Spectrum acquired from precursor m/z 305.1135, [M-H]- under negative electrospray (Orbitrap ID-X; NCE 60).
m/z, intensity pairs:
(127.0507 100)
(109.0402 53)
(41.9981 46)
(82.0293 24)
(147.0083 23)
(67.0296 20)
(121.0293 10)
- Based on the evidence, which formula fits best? C15H18N2O5
- What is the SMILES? COc1ccc(CC(=O)NC2CCC(=O)NC2=O)cc1OC
